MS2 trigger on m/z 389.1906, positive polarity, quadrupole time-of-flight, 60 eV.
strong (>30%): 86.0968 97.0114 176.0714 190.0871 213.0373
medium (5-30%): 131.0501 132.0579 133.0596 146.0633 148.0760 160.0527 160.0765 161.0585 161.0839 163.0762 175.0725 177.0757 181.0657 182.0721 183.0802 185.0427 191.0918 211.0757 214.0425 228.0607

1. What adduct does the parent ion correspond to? [M+H]+
2. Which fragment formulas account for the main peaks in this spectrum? 213.0373 C13H9OS+, 190.0871 C11H12NO2+, 176.0714 C10H10NO2+, 97.0114 C5H5S+, 86.0968 C5H12N+
3. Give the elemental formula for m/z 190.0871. C11H12NO2+
4. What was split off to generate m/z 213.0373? C8H20N2O2
5. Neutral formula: C21H28N2O3S
6. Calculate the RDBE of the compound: 9
7. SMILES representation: COc1cc2c(cc1OC)C(c1cccs1)N(CC(=O)NCC(C)C)CC2
